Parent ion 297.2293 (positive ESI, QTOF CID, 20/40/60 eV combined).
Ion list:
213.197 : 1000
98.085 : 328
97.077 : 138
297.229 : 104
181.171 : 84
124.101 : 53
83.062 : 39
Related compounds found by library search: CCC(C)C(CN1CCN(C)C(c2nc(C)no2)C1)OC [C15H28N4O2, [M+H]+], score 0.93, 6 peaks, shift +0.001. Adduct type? [M+H]+. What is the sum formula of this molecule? C15H28N4O2. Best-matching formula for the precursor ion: C15H29N4O2+. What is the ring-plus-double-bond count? 4. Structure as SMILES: COC(CC(C)C)CN1CCN(C)C(c2nc(C)no2)C1. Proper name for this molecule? 4-(2-methoxy-4-methylpentyl)-1-methyl-2-(3-methyl-1,2,4-oxadiazol-5-yl)piperazine.
